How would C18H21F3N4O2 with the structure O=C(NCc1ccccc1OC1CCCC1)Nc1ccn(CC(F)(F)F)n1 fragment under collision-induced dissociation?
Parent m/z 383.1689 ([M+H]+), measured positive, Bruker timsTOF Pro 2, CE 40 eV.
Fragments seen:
77.039,0.049
79.055,0.037
107.050,1.000
175.113,0.030
192.039,0.380 "C6H5F3N3O+"
209.066,0.133 "C6H8F3N4O+"
Collision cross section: 187.7
